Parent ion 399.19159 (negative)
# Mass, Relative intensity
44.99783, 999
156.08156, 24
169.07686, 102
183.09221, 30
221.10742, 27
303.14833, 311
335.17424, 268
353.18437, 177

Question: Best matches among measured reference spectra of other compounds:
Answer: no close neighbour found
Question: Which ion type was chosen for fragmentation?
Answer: [M+HCOO]-
Question: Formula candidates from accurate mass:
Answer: C17H30F3O2P (-0.5 ppm), C11H24F2N8O3 (-1.6 ppm), C21H26N2O3 (-2.7 ppm), C17H22N8O (+4.9 ppm); 21 CHNOPSFCl formulas within 5 ppm
Question: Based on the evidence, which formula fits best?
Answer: C21H26N2O3
Question: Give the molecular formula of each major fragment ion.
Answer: 335.17424 C21H23N2O2-, 303.14833 C20H19N2O-, 44.99783 CHO2-
Question: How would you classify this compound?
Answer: Alkaloids and derivatives > Yohimbine alkaloids
Question: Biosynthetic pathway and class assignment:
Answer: Alkaloids / Tryptophan alkaloids / Yohimbine-like alkaloids
Question: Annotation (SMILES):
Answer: COC(=O)C1C(O)CCC2CN3CCc4c([nH]c5ccccc45)C3CC21
Question: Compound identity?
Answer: .beta.-Yohimbine
Question: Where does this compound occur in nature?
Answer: Catharanthus roseus, Rauvolfia serpentina, Uncaria callophylla and others
Question: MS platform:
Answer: Orbitrap ID-X, MSn scans merged into one pseudo-MS2
Question: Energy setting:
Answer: merged NCE 15/20/40/60
